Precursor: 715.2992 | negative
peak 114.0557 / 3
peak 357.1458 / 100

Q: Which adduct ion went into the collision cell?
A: [2M-H]-
Q: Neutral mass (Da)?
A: 358.1529
Q: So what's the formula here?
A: C19H22N2O5
Q: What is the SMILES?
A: Cc1noc(C)c1COc1ccc(CC(=O)N2CCCC2C(=O)O)cc1
Q: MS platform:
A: Bruker timsTOF Pro 2
Q: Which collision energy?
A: 20 eV
Q: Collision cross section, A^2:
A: 257.8
